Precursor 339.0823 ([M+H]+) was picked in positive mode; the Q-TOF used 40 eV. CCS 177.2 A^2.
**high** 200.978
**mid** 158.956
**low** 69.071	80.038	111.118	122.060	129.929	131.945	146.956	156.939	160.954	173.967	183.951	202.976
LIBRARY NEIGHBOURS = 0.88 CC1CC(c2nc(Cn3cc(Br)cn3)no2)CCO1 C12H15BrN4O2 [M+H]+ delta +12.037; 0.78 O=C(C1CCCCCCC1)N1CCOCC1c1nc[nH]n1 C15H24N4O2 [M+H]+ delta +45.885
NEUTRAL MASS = 338.0742
FORMULA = C14H19BrN4O
PRECURSOR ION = C14H20BrN4O+
GROUPS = pyrazole; aryl bromide
SMILES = CC1CC(C)CC(c2nc(Cn3cc(Br)cn3)no2)C1
